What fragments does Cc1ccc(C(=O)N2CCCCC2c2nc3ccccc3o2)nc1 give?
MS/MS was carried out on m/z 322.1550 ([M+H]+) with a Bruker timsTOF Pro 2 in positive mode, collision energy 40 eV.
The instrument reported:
large: 92.0503 [C6H6N+]; 120.0454 [C7H6NO+]; 203.1190 [C12H15N2O+]. medium: 110.0611 [C6H8NO+]; 186.0920 [C12H12NO+]. small: 132.0455 [C8H6NO+]; 138.0558; 189.1032 [C11H13N2O+].
Ion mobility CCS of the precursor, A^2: 177.0
